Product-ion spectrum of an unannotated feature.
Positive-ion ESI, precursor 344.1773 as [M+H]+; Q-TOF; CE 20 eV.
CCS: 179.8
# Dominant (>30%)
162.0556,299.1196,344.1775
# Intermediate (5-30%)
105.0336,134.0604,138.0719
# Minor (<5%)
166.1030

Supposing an [M+H]+ ion, M works out to 344.1773 - 1.0073 = 343.1700 Da.
For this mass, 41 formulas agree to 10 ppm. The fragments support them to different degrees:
C12H22FN9S -0.8 ppm, 100%
C19H22FN3O2 +1.2 ppm, 100%
C16H23F2N3O3 -2.1 ppm, 100%
C14H23ClFN7 +3.7 ppm, 100%
C12H19F2N9O +5.7 ppm, 100%
The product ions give C19H22FN3O2 and C12H22FN9S the same support; formula: C19H22FN3O2 (+1.2 ppm, RDBE 10).
Product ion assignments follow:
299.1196 C17H16FN2O2+, loss of dimethylamine or ethylamine (C2H7N)
162.0556 C9H8NO2+, loss of C10H15FN2
138.0719 C8H9FN+, loss of C11H14N2O2
134.0604 C8H8NO+, loss of C11H15FN2O
105.0336 C7H5O+, loss of C12H18FN3O; benzoyl
Identified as CN(C)C(CNC(=O)CNC(=O)c1ccccc1)c1cccc(F)c1 (molecular formula C19H22FN3O2).
